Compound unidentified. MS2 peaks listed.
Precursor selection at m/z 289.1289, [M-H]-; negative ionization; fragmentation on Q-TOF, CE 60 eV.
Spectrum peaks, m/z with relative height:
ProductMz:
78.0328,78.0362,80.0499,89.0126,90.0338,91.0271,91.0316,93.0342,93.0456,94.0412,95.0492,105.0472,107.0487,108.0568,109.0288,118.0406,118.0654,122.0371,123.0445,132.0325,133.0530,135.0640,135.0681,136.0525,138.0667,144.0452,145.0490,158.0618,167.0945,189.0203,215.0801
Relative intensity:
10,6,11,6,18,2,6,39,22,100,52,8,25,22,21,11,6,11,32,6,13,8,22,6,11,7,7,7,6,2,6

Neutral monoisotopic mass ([M-H]-): 289.1289 + 1.0073 = 290.1362 Da
Note: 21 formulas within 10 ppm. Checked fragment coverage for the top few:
C8H19N8O2P -2.4 ppm, 95%
C14H18N4O3 -5.9 ppm, 96%
C11H19FN4O4 -9.8 ppm, 95%
Tied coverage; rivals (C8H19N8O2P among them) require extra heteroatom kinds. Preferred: C14H18N4O3, -5.9 ppm, RDBE 8.
Fragment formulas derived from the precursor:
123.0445 C7H7O2-, loss of C7H10N4O
108.0568 C5H6N3-, loss of C9H11NO3
107.0487 C7H7O-, loss of C7H10N4O2
95.0492 C6H7O-, loss of C8H10N4O2
94.0412 C4H4N3-, loss of C10H13NO3
93.0456 C5H5N2-, loss of C9H12N2O3
93.0342 C6H5O-, loss of C8H12N4O2
Conclusion: 4-[(3S,4S)-1-(3,5-dimethylfuran-2-carbonyl)-4-methoxypyrrolidin-3-yl]-1H-1,2,3-triazole, C14H18N4O3, c1[nH]nnc1C1CN(C(=O)c2oc(C)cc2C)CC1OC.
